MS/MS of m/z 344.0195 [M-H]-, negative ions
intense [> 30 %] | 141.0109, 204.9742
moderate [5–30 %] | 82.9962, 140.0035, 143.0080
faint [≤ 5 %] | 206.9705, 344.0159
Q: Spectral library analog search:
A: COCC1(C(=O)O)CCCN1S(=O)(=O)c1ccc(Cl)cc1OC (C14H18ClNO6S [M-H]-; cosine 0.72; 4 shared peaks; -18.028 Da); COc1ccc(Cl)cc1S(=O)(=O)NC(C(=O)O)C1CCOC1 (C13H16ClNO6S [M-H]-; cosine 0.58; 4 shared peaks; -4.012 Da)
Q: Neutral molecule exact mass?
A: 345.0260
Q: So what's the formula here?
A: C14H16ClNO3S2
Q: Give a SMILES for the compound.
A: s1cccc1CNS(=O)(=O)c1cc(Cl)c(C)cc1OCC
Q: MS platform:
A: Bruker timsTOF Pro 2
Q: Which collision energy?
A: 40 eV
Q: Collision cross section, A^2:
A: 175.4
